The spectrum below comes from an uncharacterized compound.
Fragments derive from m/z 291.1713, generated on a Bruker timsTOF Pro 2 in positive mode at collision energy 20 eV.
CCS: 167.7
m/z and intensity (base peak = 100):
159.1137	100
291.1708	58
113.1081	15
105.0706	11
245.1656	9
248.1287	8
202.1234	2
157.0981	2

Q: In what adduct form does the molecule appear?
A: [M+H]+
Q: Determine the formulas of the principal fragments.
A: 248.1287 C14H18NO3+, 245.1656 C15H21N2O+, 159.1137 C7H15N2O2+, 113.1081 C6H13N2+, 105.0706 C8H9+
Q: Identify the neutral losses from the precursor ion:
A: CH2O2 (formic acid (or H2O + CO)) to 245.1656
Q: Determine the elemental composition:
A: C16H22N2O3
Q: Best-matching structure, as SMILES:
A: c1cc(CC(=O)N2CCN(C(C)C(=O)O)CC2)ccc1C
Q: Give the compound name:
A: 2-{4-[2-(4-methylphenyl)acetyl]piperazin-1-yl}propanoic acid
